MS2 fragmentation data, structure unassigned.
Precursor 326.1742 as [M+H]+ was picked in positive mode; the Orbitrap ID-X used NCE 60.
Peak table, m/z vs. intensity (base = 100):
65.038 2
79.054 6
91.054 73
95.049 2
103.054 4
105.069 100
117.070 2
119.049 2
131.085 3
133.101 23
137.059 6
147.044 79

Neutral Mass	325.1678
Precursor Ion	C20H24NO3+
Fragments	147.044 C9H7O2+; 137.059 C8H9O2+; 133.101 C10H13+; 105.069 C8H9+; 91.054 C7H7+
Diagnostic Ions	91.054 = benzyl/tropylium
Formula	C20H23NO3
Rdbe	10
Smiles	CCc1ccc(CCNC(=O)c2ccc(C3(O)COC3)cc2)cc1
